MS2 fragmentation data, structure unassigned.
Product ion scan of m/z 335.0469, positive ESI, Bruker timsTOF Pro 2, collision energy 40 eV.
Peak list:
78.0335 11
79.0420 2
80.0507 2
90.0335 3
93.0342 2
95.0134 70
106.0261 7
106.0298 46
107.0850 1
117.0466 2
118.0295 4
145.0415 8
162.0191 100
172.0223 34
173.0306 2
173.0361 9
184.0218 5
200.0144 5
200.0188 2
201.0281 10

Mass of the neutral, [M+H]+ basis: 335.0469 - 1.0073 = 334.0396 Da
Entry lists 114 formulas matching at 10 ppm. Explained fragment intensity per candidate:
C11H7FN8O2S -0.1 ppm, 100%
C15H8F2N2O5 -1.5 ppm, 100%
C9H9F2N6O4P +1.6 ppm, 100%
C12H11N6O2PS -1.7 ppm, 100%
C14H6N8OS +3.3 ppm, 100%
C14H6N8OS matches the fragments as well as C15H8F2N2O5; still, the formula is C15H8F2N2O5 (-1.5 ppm, RDBE 12).
Fragment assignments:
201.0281 C10H5N2O3+, loss of C5H4F2O2
184.0218 C8H4F2NO2+, loss of C7H5NO3
162.0191 C8H4NO3+, loss of C7H5F2NO2
78.0335 C5H4N+, loss of C10H5F2NO5
Possible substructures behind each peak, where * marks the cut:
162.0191 *C(=O)c1cc(-c2ccco2)on1
This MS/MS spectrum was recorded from O=C(Nc1ccc2c(c1)OC(F)(F)O2)c1cc(-c2ccco2)on1, which has the formula C15H8F2N2O5.
